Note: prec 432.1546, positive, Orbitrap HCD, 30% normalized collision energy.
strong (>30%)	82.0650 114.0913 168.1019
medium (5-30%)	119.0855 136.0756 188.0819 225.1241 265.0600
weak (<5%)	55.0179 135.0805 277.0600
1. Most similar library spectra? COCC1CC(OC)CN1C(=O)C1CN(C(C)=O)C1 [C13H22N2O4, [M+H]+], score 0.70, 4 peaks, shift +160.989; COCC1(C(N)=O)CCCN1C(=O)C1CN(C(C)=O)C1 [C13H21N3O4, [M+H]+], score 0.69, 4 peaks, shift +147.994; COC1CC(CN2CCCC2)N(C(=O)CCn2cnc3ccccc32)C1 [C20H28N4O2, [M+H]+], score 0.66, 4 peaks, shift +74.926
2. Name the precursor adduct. [M+H]+
3. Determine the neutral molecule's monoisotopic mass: 431.1473
4. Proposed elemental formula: C19H22ClN7O3
5. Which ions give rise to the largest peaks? 265.0600 C10H10ClN6O+, 168.1019 C9H14NO2+, 136.0756 C8H10NO+, 114.0913 C6H12NO+, 82.0650 C5H8N+
6. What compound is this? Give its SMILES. C=CC(=O)N1CC(COc2nc(Nc3cnn(C)c3)nc3[nH]cc(Cl)c23)C(OC)C1
